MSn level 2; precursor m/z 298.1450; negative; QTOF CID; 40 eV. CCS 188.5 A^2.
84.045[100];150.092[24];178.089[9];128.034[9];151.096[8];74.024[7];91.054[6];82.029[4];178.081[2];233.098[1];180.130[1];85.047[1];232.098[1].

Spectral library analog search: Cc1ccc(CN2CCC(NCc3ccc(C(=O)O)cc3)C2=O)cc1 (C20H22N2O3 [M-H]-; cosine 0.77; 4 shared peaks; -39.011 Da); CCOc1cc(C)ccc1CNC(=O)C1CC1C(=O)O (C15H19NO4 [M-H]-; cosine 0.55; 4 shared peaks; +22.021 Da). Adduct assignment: [M-H]-. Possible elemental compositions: C18H21NO3 (+0.4 ppm), C8H19F2N7O3 (+1.8 ppm), C13H24F3NOS (-2.7 ppm), C8H22FN7O2S (-5.7 ppm), C14H17N7O (+9.4 ppm); 25 CHNOPSFCl formulas within 10 ppm. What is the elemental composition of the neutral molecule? C18H21NO3. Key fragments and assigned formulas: 150.092 C9H12NO-, 128.034 C5H6NO3-, 91.054 C7H7-, 84.045 C4H6NO-, 82.029 C4H4NO-, 74.024 C2H4NO2-. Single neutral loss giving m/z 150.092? C9H8O2. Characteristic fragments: 74.024 = glycinate. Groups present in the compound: carboxylic acid, amide, benzene ring. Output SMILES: O=C(O)CN(CCc1ccccc1)C(=O)C1CC2C=CC1C2. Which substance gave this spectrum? 2-(1-{bicyclo[2.2.1]hept-5-en-2-yl}-N-(2-phenylethyl)formamido)acetic acid.
